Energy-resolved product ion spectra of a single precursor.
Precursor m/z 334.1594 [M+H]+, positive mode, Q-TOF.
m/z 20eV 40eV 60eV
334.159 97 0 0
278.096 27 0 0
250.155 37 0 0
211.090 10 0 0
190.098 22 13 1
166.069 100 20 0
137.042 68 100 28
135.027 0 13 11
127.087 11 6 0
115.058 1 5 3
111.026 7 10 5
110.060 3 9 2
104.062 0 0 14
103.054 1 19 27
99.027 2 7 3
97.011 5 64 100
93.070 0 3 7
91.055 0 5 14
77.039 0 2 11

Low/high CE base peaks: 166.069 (C9H12NS+) / 97.011 (C5H5S+).
Question: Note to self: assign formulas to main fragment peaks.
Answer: 278.096 C13H16N3O2S+, 250.155 C13H20N3O2+, 211.090 C10H15N2OS+, 190.098 C10H12N3O+, 166.069 C9H12NS+, 137.042 C8H9S+, 135.027 C8H7S+, 127.087 C6H11N2O+
Question: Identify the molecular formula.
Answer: C17H23N3O2S
Question: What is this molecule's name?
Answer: N-(3-tert-butyl-1,2-oxazol-5-yl)-2-[2-(thiophen-2-yl)pyrrolidin-1-yl]acetamide
Question: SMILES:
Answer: CC(C)(C)c1cc(NC(=O)CN2CCCC2c2cccs2)on1
